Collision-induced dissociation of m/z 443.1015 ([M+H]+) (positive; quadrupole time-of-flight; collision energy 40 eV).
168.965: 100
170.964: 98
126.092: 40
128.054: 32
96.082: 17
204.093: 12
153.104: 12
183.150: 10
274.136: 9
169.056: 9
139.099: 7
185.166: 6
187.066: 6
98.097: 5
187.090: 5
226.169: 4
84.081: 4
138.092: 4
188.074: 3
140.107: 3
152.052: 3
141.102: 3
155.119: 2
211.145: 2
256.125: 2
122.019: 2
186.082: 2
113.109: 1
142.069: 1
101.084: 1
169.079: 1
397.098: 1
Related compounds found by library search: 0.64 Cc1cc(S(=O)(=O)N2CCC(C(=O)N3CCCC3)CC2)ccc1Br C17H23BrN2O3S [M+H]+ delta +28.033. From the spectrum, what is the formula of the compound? C19H27BrN2O3S. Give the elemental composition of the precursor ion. C19H28BrN2O3S+. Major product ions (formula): 274.136 C12H22N2O3S+, 204.093 C8H16N2O2S+, 183.150 C10H19N2O+, 168.965 C7H6Br+, 153.104 C8H13N2O+, 128.054 C6H10NS+, 126.092 C7H12NO+, 96.082 C6H10N+. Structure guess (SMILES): CC(C)C(=O)NCC1CCCN(C(=O)CS(=O)Cc2ccc(Br)cc2)C1.
